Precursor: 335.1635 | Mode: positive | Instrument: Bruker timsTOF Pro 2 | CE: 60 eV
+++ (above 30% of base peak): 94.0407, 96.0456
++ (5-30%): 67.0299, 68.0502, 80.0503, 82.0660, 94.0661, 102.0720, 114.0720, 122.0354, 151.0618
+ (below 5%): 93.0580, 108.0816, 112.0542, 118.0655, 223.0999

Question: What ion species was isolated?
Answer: [M+H]+
Question: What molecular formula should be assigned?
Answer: C15H19FN6O2
Question: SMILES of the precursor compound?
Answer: Cc1cc(CN2CC(F)CC2CNC(=O)c2nccnc2N)on1
